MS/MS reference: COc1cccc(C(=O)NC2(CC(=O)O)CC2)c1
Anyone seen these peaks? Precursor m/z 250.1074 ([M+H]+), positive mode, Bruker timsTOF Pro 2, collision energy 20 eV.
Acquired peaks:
> 30 %: 135.045 [C8H7O2+]. 5–30 %: 232.098 [C13H14NO3+] 107.050 [C7H7O+]. ≤ 5 %: 98.061 [C5H8NO+].
